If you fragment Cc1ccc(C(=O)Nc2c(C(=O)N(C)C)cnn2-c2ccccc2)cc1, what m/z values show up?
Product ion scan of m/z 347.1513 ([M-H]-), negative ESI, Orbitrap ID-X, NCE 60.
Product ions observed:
41.9982 151 CNO-
65.0141 56
65.9981 166
90.0095 33
93.0343 999
111.0561 143
136.0514 93 C6H6N3O-
141.0456 109 C9H5N2-
163.0622 111 C7H7N4O-
183.0563 62 C11H7N2O-
184.0514 196 C10H6N3O-
210.0306 63 C11H4N3O2-
230.0935 39 C12H12N3O2-
255.0873 32
302.0942 32 C18H12N3O2-
347.1517 169 C20H19N4O2-
